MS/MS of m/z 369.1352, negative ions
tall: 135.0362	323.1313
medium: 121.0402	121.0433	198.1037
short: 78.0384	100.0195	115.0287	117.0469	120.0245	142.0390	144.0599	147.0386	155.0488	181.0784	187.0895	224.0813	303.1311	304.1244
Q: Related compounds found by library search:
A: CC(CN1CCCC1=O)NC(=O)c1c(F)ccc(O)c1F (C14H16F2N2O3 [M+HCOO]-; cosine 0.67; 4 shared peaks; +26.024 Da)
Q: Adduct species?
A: [M+HCOO]-
Q: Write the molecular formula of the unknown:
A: C18H17FN4O
Q: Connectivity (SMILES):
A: c1ccc(C(=O)NC2CCCN(c3ccc(C#N)cc3F)C2)cn1
Q: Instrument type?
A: Bruker timsTOF Pro 2
Q: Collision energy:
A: 20/40/60 eV combined
Q: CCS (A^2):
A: 189.5
